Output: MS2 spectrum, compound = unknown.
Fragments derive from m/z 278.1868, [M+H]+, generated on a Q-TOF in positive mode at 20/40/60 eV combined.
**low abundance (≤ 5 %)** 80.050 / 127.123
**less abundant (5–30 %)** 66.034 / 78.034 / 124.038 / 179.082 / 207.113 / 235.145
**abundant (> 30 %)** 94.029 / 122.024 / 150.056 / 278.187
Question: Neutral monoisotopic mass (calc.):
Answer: 277.1790
Question: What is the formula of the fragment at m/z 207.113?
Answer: C11H15N2O2+
Question: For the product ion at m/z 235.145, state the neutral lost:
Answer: C2H5N
Question: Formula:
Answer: C15H23N3O2
Question: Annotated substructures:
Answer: amide, tertiary amine, pyridine
Question: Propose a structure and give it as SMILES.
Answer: CCOc1ncccc1C(=O)N1CCCN(CC)CC1
